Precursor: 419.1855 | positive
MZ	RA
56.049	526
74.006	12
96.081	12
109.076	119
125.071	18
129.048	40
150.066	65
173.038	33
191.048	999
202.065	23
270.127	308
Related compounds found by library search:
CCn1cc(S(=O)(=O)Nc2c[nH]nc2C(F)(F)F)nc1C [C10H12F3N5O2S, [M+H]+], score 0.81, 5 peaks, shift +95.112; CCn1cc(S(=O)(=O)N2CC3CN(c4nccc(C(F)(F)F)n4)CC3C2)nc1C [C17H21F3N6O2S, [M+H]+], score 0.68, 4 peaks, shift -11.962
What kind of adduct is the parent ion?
[M+H]+
Neutral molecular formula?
C19H26N6O3S
The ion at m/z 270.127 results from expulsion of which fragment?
C7H7N3O
Best-matching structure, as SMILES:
CCn1cc(S(=O)(=O)N2CCC(COc3ccc4nc(C)cn4n3)CC2)nc1C
Instrument:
Orbitrap ID-X
Collision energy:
60% (normalized)
